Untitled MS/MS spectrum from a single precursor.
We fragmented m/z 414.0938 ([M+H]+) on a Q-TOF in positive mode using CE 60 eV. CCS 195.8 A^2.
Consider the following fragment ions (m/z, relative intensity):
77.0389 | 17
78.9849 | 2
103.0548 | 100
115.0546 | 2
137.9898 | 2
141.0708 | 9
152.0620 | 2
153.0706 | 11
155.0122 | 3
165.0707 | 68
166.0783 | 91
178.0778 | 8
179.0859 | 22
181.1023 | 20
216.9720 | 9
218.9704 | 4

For [M+H]+ the neutral molecule weighs 414.0938 - 1.0073 = 413.0865.
220 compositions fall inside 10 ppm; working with C22H20ClNO3S (+3.1 ppm; RDBE 13).
Here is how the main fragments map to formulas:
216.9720 C8H6ClO3S+, loss of C14H15N
181.1023 C14H13+, loss of C8H8ClNO3S
179.0859 C14H11+, loss of C8H10ClNO3S
178.0778 C14H10+, loss of C8H11ClNO3S
103.0548 C8H7+, loss of C14H14ClNO3S
77.0389 C6H5+, loss of C16H16ClNO3S; phenyl
These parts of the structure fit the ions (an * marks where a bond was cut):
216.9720 *C(=O)c1cc(S(C)(=O)=O)ccc1Cl
181.1023 *C(Cc1ccccc1)c1ccccc1
179.0859 *C(Cc1ccccc1)c1ccccc1
So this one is 2-chloro-N-(1,2-diphenylethyl)-5-methanesulfonylbenzamide, C22H20ClNO3S, with SMILES CS(=O)(=O)c1ccc(Cl)c(C(=O)NC(Cc2ccccc2)c2ccccc2)c1.
